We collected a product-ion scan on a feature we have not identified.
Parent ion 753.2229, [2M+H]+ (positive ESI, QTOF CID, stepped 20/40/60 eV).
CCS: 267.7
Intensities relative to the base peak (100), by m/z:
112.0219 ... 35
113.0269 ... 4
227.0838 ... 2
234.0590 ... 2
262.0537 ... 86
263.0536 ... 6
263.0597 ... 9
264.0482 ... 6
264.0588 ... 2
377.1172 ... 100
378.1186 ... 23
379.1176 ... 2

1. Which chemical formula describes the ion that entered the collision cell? C36H41N4O10S2+
2. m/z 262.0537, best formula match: C13H12NO3S+
3. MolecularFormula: C18H20N2O5S
4. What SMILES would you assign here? C1CCN(C(=O)c2ccc(OCc3csc(C)n3)c(OC)c2)C1C(=O)O
